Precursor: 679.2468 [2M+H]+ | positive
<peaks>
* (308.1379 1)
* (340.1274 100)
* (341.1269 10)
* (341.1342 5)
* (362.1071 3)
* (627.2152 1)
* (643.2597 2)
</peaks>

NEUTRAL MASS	339.1195
FORMULA	C16H16F3N3O2
PRECURSOR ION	C32H33F6N6O4+
INSTRUMENT	Bruker timsTOF Pro 2
COLLISION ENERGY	20 eV
CCS	226.5
